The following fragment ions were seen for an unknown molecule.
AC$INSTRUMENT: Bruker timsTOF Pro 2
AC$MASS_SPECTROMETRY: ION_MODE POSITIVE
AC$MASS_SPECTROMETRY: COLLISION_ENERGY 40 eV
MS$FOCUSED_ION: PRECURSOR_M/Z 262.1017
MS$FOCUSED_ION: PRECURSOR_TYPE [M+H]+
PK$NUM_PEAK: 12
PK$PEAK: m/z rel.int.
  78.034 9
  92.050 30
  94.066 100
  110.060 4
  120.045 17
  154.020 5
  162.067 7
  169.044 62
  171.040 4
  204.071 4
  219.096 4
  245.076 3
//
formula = C13H15N3OS
smiles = CCc1nc(NC(=O)c2ccc(C)nc2)sc1C
